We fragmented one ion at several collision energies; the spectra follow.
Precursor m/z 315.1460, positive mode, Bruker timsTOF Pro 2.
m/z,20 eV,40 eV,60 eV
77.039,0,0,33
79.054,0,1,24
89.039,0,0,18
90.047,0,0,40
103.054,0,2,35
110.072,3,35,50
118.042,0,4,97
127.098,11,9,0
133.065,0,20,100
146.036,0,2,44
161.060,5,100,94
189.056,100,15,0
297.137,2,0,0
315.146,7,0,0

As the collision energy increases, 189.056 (C11H9O3+) gives way to 133.065 (C9H9O+) as the dominant ion.
{"adduct": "[M+H]+", "fragments": "189.056 C11H9O3+; 161.060 C10H9O2+; 133.065 C9H9O+; 127.098 C5H11N4+; 110.072 C5H8N3+; 103.054 C8H7+; 90.047 C7H6+; 89.039 C7H5+", "formula": "C16H18N4O3", "smiles": "CCc1nc(CNC(=O)Cc2coc3cc(OC)ccc23)n[nH]1"}
